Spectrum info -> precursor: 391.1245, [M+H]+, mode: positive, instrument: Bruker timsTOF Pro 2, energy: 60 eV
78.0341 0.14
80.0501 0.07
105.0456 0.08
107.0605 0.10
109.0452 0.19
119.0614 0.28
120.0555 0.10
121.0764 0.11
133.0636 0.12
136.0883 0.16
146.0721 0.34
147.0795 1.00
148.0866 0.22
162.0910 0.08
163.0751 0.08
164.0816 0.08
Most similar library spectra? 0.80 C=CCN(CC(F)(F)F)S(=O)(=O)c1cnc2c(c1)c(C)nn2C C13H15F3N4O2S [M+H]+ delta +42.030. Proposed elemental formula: C18H19FN4O3S. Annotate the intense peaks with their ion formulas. 162.0910 C10H12NO+, 147.0795 C10H11O+, 133.0636 C9H9O+, 109.0452 C7H6F+. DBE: 11. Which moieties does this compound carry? sulfonamide; benzene ring; pyridine; morpholine; pyrazole; aryl fluoride. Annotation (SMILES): Cc1nn(C)c2ncc(S(=O)(=O)N3CCOCC3c3cccc(F)c3)cc12.
